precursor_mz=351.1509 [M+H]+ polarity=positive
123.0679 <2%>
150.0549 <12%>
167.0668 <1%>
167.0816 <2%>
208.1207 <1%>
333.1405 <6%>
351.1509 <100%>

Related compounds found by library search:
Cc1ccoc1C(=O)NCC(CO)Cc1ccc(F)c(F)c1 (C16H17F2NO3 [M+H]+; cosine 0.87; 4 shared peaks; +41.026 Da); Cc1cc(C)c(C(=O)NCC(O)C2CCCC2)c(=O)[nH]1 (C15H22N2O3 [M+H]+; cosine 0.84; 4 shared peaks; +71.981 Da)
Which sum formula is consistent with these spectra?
C18H20F2N2O3
What's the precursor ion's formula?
C18H21F2N2O3+
Assign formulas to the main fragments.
333.1405 C18H19F2N2O2+; 150.0549 C8H8NO2+
Identify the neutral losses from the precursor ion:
H2O (water) to 333.1405
Putative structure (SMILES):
CCc1cc(C(=O)NC(CC)C(O)c2c(F)cccc2F)cc(=O)[nH]1
Instrument:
Orbitrap ID-X
Collision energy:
NCE 20
